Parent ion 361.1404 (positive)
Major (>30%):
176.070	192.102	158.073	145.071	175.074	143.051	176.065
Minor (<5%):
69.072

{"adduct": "[M+H]+", "formula": "C18H20N2O6", "fragments": "192.102 C11H14NO2+; 176.070 C10H10NO2+; 158.073 C11H10O+; 143.051 C10H7O+", "groups": "carboxylic acid, amide, methoxy, benzene ring", "smiles": "COc1cc2c(cc1OC)C(CC(=O)O)N(C(=O)c1cc(C)no1)CC2", "instrument": "Bruker timsTOF Pro 2", "collision_energy": "60 eV", "ccs": "279.2"}
